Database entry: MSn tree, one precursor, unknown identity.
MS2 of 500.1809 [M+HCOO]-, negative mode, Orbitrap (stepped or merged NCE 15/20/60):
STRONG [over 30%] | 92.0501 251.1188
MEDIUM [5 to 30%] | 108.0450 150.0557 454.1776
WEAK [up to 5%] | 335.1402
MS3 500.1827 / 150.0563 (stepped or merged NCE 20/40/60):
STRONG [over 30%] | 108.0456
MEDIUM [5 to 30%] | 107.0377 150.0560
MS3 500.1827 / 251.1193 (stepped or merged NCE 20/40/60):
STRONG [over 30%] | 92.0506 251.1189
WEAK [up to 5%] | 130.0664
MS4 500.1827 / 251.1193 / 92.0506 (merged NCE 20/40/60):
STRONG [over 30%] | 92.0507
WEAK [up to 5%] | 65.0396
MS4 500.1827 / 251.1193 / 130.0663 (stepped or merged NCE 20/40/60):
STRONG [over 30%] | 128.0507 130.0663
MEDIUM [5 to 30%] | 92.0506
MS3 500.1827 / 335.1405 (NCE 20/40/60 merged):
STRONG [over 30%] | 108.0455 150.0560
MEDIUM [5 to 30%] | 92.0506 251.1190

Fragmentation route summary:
C28H26N3O6-, minus C20H18N2O4 gives C8H8NO2-
C28H26N3O6-, minus C12H11NO5 gives C16H15N2O-, minus C10H9NO gives C6H6N-
C28H26N3O6-, minus C12H11NO5 gives C16H15N2O-, minus C7H7NO gives C9H8N-
C28H26N3O6-, minus C8H7NO3 gives C20H19N2O3-
Proposed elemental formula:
C27H25N3O4
What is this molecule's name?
1-(4-acetyl-3,4-dihydro-2H-1,4-benzoxazine-2-carbonyl)-N-phenyl-1,2,3,4-tetrahydroquinoline-2-carboxamide
Canonical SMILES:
CC(=O)N1CC(C(=O)N2c3ccccc3CCC2C(=O)Nc2ccccc2)Oc2ccccc21
